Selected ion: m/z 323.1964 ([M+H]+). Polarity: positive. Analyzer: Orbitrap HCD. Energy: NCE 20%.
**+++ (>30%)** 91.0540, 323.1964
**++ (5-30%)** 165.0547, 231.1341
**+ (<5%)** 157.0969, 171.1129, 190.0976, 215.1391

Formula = C17H26N2O4
Groups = alcohol; tertiary amine; carbamate; benzene ring; piperazine
Smiles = CCOC(=O)N1CCN(CC(O)COCc2ccccc2)CC1
